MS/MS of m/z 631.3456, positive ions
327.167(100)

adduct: [2M+Na]+
neutral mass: 304.1787
formula: C17H24N2O3
instrument: Bruker timsTOF Pro 2
collision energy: 20/40/60 eV combined
ccs: 263.8
